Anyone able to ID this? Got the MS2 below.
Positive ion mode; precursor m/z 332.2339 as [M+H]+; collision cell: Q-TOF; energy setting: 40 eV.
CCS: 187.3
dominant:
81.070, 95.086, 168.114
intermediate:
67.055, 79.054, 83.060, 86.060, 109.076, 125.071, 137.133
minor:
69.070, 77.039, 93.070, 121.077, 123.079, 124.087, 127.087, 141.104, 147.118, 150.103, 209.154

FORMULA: C19H29N3O2
SMILES: Cn1cc(C2CN(C(=O)C3CCC4CCCCC4C3)CCO2)cn1
